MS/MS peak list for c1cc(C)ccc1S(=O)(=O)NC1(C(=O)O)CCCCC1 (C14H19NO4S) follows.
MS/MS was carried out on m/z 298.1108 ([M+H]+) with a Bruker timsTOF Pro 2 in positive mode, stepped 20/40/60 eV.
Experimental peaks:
68.979	17
93.057	9
97.008	33
97.011	64
97.014	32
125.005	100
126.013	18
Collision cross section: 171.2
